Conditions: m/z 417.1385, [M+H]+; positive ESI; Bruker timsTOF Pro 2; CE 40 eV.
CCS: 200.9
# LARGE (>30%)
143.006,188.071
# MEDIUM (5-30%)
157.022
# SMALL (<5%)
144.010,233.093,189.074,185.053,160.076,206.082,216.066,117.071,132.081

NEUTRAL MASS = 416.1303
PRECURSOR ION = C22H23ClFN2O3+
FRAGMENTS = 233.093 C12H13N2O3+; 185.053 C10H11ClF+; 143.006 C7H5ClF+
FORMULA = C22H22ClFN2O3
RDBE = 12
GROUPS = amide, methoxy, benzene ring, pyridine, aryl fluoride, aryl chloride
SMILES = COc1cccc2c(=O)c(C)c(C(=O)NC(c3ccc(Cl)cc3F)C(C)C)[nH]c12
